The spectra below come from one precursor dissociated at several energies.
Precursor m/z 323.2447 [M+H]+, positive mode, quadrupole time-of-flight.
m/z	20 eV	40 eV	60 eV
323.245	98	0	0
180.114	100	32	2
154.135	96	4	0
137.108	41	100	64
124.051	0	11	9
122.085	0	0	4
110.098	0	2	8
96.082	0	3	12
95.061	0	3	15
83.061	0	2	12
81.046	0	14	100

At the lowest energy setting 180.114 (C9H14N3O+) is the base peak; at the highest, 81.046 (C4H5N2+) is.
FRAGMENTS: 180.114 C9H14N3O+, 154.135 C8H16N3+, 137.108 C8H13N2+, 124.051 C5H6N3O+, 96.082 C6H10N+, 95.061 C5H7N2+, 83.061 C4H7N2+, 81.046 C4H5N2+
FORMULA: C17H30N4O2
SMILES: CC(C)Cn1ccnc1CNC(=O)NC1CC(C)(C)OC1(C)C
